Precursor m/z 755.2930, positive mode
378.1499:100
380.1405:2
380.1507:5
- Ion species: [2M+H]+
- From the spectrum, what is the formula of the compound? C19H19N7S
- Annotate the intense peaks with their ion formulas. 378.1499 C19H20N7S+
- MS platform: Bruker timsTOF Pro 2
- Collision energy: 20 eV
- Collision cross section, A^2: 278.9
